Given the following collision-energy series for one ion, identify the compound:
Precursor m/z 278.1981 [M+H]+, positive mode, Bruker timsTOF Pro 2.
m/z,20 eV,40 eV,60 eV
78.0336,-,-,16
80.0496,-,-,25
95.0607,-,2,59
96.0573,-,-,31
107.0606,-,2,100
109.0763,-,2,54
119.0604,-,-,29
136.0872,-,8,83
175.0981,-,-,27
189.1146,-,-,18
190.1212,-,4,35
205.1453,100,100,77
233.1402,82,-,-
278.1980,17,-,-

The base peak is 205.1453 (C11H17N4+) when the collision energy is low and 107.0606 (C6H7N2+) when it is high.
Q: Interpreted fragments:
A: 233.1402 C12H17N4O+; 205.1453 C11H17N4+; 189.1146 C10H13N4+; 175.0981 C9H11N4+; 136.0872 C7H10N3+; 119.0604 C7H7N2+; 109.0763 C6H9N2+; 107.0606 C6H7N2+
Q: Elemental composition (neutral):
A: C14H23N5O
Q: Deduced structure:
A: Cc1cc(N(C)C)nc(N2CCCC2C(=O)N(C)C)n1
